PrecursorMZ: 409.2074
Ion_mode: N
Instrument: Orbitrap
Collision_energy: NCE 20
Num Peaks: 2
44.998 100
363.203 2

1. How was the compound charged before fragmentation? [M+HCOO]-
2. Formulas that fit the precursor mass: C17H31F2N2O2P (+0.2 ppm), C16H27F3N4O2 (+1.6 ppm), C13H29ClN8O2 (-2.8 ppm), C16H30F2N4OS (-4.5 ppm); 19 CHNOPSFCl formulas within 5 ppm
3. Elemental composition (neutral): C16H27F3N4O2
4. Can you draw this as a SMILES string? CC(=O)N1CCC(CNC(=O)N2CCCN(CC(F)(F)F)CC2)CC1
